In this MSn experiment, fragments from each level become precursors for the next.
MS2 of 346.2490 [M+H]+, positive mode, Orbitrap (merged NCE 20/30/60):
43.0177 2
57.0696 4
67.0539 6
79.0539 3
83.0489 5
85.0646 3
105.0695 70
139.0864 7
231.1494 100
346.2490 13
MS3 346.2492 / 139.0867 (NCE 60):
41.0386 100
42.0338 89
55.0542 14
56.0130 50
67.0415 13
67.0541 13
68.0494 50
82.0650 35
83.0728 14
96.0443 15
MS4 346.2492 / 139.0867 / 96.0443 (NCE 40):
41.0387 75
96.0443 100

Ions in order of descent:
C20H32N3O2+, minus C13H21NO gives C7H11N2O+, minus C2H5N gives C5H6NO+
Q: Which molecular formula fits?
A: C20H31N3O2
Q: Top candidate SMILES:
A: CN(C(=O)NCC1CCN(CCc2ccccc2)C1)C1CCOCC1
